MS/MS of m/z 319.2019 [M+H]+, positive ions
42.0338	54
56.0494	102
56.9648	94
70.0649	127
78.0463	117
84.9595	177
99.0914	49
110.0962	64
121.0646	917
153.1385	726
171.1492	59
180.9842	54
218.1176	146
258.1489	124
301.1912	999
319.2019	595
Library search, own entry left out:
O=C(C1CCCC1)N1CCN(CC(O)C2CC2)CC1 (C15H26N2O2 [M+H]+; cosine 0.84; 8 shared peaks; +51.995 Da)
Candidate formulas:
C18H26N2O3 (+0.9 ppm), C16H28F2N2S (+1.6 ppm), C13H27ClN6O (+3.6 ppm), C12H27N6O2P (+4.1 ppm), C13H26F4N2O2 (+5.0 ppm); 10 CHNOPSFCl formulas within 5 ppm
Elemental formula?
C18H26N2O3
Degrees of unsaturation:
7
Does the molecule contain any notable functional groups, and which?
amide; alcohol; methoxy; tertiary amine; benzene ring; piperazine
Structure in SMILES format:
COc1ccc(CC(=O)N2CCN(CC(O)C3CC3)CC2)cc1
Which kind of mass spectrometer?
Orbitrap ID-X, MSn scans merged into one pseudo-MS2
Collision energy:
NCE 20/30/40/60 merged
